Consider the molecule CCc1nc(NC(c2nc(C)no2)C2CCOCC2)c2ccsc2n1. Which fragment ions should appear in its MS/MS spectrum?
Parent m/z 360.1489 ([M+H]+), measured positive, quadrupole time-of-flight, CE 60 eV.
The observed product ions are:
97.0648:27 / 125.0162:21 / 135.0014:22 / 163.0330:74 / 165.0415:31 / 180.0595:100 / 192.0591:26 / 246.1063:34
Collision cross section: 187.1
